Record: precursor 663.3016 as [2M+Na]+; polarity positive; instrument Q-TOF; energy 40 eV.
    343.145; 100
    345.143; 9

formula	C17H24N2O2S
